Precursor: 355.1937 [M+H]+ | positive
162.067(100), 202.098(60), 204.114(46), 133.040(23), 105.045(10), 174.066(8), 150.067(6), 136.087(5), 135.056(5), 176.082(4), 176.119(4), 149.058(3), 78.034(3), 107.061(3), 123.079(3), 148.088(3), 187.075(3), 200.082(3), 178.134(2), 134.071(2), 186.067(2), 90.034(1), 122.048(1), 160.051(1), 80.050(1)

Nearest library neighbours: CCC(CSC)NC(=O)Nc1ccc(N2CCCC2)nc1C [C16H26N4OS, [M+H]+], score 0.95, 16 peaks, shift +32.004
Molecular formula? C20H23FN4O
Write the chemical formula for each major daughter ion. 204.114 C11H14N3O+; 202.098 C11H12N3O+; 174.066 C9H8N3O+; 162.067 C8H8N3O+; 150.067 C7H8N3O+; 136.087 C7H10N3+; 133.040 C7H5N2O+; 105.045 C6H5N2+
Resolved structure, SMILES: Cc1nc(N2CCCC2)ccc1NC(=O)NC1(c2ccccc2F)CC1
Instrument: Bruker timsTOF Pro 2
Energy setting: 60 eV
CCS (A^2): 190.9
